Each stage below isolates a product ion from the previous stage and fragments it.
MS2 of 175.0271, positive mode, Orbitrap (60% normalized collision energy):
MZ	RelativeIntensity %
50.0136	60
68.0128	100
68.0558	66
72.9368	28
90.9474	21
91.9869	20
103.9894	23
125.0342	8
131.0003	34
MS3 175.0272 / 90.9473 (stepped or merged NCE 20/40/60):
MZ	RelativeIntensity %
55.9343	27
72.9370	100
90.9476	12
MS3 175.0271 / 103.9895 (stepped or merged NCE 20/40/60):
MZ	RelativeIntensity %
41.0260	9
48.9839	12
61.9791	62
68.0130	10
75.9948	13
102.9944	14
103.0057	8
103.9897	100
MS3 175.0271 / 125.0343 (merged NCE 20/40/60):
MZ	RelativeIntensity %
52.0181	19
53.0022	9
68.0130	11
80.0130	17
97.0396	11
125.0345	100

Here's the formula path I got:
C6H8ClN2O2+, minus CH3Cl gives C5H5N2O2+
PRECURSOR_TYPE: [M+H]+
Top-ranked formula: C6H7ClN2O2
Exam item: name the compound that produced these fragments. 6-CHLORO-3,4-DIMETHOXYPYRIDAZINE
Assigned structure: COc1cc(Cl)nnc1OC
